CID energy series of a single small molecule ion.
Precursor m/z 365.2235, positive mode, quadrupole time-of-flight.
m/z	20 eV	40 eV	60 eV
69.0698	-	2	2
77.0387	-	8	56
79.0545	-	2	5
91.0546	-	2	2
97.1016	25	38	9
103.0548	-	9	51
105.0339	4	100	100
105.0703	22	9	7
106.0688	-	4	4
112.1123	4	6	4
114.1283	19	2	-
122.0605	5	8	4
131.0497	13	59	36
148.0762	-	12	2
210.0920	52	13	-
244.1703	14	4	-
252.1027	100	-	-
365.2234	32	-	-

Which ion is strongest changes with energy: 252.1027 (C16H14NO2+) at the low end, 105.0339 (C7H5O+) at the high end.
Note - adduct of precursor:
[M+H]+
Top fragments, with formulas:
252.1027 C16H14NO2+, 244.1703 C16H22NO+, 210.0920 C14H12NO+, 148.0762 C9H10NO+, 131.0497 C9H7O+, 114.1283 C7H16N+, 105.0703 C8H9+, 105.0339 C7H5O+
What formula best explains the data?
C23H28N2O2
Structure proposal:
O=C(CC(NC(=O)c1ccccc1)c1ccccc1)NC1CCCCCC1
